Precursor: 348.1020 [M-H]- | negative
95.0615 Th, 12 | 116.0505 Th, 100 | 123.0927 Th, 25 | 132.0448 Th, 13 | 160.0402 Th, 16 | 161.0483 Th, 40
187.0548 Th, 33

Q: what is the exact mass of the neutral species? 349.1096. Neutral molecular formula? C16H19N3O4S. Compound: 1-[(1-ethyl-3,5-dimethyl-1H-pyrazol-4-yl)sulfonyl]-2,3-dihydro-1H-indole-5-carboxylic acid. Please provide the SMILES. CCn1nc(C)c(S(=O)(=O)N2CCc3cc(C(=O)O)ccc32)c1C. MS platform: Orbitrap ID-X. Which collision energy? NCE 60.
